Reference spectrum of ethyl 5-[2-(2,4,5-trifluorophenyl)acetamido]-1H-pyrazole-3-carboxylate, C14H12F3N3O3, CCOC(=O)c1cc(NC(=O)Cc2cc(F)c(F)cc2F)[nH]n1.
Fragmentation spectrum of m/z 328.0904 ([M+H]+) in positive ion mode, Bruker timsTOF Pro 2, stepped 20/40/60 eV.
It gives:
x:328.0906 height:58
x:300.0599 height:67
x:282.0502 height:1000
x:264.0384 height:141
x:145.0264 height:799
x:110.0353 height:70
